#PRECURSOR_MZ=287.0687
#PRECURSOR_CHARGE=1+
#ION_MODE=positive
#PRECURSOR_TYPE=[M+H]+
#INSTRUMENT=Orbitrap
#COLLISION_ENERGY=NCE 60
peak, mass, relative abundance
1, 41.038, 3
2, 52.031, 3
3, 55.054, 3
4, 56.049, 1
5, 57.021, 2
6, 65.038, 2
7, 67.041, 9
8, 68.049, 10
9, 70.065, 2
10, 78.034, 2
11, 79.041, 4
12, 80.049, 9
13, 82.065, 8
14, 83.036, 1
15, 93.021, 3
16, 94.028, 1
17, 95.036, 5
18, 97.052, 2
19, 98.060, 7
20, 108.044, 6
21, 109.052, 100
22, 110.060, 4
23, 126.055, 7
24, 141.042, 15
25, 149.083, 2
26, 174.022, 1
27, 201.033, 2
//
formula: C11H14N2O5S
groups: carboxylic acid; methoxy; sulfonamide; pyridine
smiles: C=CCN(CC(=O)O)S(=O)(=O)c1cncc(OC)c1
